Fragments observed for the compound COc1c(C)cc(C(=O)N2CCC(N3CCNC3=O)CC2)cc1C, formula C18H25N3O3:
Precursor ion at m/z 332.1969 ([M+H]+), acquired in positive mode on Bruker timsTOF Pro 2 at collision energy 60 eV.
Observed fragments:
77.039 (39%) C6H5+
79.054 (50%) C6H7+
91.054 (34%) C7H7+
103.054 (30%) C8H7+
105.034 (4%) C7H5O+
105.070 (100%) C8H9+
107.086 (3%) C8H11+
115.054 (7%) C9H7+
119.049 (4%) C8H7O+
120.057 (13%) C6H6N3+
135.081 (3%) C9H11O+
163.076 (39%) C10H11O2+
Ion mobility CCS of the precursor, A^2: 181.4
